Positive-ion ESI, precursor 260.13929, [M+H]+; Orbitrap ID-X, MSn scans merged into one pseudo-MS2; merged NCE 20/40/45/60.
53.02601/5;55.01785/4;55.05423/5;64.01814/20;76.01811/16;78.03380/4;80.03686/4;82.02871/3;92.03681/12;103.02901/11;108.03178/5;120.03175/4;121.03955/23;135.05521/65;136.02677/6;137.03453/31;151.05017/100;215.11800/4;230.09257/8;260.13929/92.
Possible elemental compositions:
C14H17N3O2 (-0.2 ppm), C6H19ClFN7O (-1.4 ppm), C9H18ClN7 (+3.1 ppm); 8 CHNOPSFCl formulas within 5 ppm
Which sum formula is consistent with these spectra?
C14H17N3O2
Elucidated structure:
COc1cc(-c2noc(C(C)(C)C3CC3)n2)ccn1
